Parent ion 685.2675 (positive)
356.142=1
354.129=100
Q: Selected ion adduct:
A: [2M+Na]+
Q: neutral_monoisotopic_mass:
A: 331.1395
Q: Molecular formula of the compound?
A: C16H20F3NO3
Q: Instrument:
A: Bruker timsTOF Pro 2
Q: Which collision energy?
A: 40 eV
Q: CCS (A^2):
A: 270.9
